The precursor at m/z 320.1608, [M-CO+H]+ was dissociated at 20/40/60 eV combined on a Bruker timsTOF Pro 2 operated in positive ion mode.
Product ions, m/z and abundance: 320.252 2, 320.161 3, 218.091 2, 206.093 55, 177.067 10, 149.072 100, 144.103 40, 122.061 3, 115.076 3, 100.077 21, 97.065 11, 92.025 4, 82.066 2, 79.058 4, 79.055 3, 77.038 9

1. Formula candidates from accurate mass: C17H21N3O5 (+0.9 ppm), C10H26FN5O3S2 (+6.7 ppm), C12H27F2N3O2S2 (-8.2 ppm), C14H25N3O5S (-8.8 ppm), C9H24Cl2FN9 (-9.0 ppm); 61 CHNOPSFCl formulas within 10 ppm
2. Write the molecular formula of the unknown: C17H21N3O5
3. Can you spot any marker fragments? 77.038 = phenyl
4. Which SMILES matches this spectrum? Cn1cc(OC2COCC2NC(=O)COc2ccc(CO)cc2)cn1
